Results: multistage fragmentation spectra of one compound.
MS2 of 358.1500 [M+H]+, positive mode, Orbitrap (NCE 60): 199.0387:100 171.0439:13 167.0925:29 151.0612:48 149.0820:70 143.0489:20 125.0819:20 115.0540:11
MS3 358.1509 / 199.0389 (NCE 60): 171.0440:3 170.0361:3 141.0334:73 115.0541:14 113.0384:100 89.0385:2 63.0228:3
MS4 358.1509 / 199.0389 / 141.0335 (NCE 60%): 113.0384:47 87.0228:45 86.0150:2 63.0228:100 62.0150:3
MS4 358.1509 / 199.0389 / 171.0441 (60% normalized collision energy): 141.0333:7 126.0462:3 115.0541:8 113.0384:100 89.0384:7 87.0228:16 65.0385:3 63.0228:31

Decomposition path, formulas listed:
C17H20N5O4+, minus C5H13N5O gives C12H7O3+, minus C2H2O2 gives C10H5O+
C17H20N5O4+, minus C5H13N5O gives C12H7O3+, minus CO gives C11H7O2+
- Chemical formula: C17H19N5O4
- Translate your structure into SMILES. C(CCO)c1nc2n(n1)C(c1ccc3c(c1)OCO3)C(C(N)=O)=C(C)N2
